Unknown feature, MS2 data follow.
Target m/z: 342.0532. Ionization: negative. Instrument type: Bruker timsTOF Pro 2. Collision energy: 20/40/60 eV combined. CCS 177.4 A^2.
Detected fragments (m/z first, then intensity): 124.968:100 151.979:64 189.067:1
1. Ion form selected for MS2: [M-H]-
2. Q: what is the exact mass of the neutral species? 343.0602
3. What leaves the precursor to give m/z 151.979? C10H10N2O2
4. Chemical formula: C14H12F3N3O2S
5. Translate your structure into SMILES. C(=O)(NCc1ccc(NC(C)=O)cc1)c1scnc1C(F)(F)F
